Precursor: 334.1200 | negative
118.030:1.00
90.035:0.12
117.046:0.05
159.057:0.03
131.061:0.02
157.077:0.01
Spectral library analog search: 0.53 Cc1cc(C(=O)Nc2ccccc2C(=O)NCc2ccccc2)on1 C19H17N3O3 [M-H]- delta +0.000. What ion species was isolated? [M-H]-. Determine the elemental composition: C19H17N3O3. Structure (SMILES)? CC1(C)C(=O)Nc2ccccc2N1C(=O)COc1ccccc1C#N. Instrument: Bruker timsTOF Pro 2. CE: 60 eV. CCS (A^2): 177.3.
